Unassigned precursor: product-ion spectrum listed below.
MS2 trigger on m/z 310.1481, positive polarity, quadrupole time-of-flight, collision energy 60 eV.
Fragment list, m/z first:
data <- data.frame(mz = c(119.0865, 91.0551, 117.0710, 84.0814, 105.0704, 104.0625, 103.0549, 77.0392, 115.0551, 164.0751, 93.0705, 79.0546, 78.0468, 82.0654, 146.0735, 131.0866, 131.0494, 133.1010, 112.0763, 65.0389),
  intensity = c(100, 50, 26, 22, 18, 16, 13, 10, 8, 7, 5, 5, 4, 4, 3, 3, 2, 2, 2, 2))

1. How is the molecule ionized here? [M+H]+
2. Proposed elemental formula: C16H23NO3S
3. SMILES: CCc1cccc(CC(=O)N2CCC(CS(C)(=O)=O)C2)c1
